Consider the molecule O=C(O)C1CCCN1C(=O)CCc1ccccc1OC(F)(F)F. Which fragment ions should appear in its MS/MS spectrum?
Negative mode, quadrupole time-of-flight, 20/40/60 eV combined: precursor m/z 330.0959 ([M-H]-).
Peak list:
114.056 -- 100 C5H8NO2- / 330.096 -- 46 C15H15F3NO4- / 84.991 -- 11 CF3O- / 215.032 -- 3 C10H6F3O2-
Ion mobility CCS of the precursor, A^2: 172.5
